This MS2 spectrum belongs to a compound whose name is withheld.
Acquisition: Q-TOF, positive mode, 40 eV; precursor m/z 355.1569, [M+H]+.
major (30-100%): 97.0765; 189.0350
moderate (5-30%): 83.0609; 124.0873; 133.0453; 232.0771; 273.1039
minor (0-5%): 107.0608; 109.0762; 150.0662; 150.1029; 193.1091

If [M+H]+ is correct, the neutral compound is 355.1569 - 1.0073 = 354.1496 Da.
My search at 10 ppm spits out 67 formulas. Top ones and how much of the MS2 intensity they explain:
C12H19FN10S -0.8 ppm, 100%
C19H19FN4O2 +1.2 ppm, 100%
C14H20ClFN8 +3.6 ppm, 100%
C11H18N10O4 -4.6 ppm, 100%
C12H16F2N10O +5.5 ppm, 100%
C11H18N10O4 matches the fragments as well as C19H19FN4O2; still, the formula is C19H19FN4O2 (+1.2 ppm, RDBE 12).
Observed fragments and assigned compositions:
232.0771 C13H11FNO2+, loss of C6H9N3
189.0350 C11H6FO2+, loss of C8H14N4
133.0453 C9H6F+, loss of C10H14N4O2
97.0765 C5H9N2+, loss of C14H11FN2O2
83.0609 C4H7N2+, loss of C15H13FN2O2
Give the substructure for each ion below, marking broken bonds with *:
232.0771 *CCN(*)C(=O)c1ccc(-c2ccc(F)cc2)o1
189.0350 *C(=O)c1ccc(-c2ccc(F)cc2)o1
97.0765 *C(*)c1nccn1C
83.0609 *c1nccn1C
We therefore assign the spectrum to Cn1ccnc1C1CNCCN1C(=O)c1ccc(-c2ccc(F)cc2)o1, a compound of formula C19H19FN4O2.
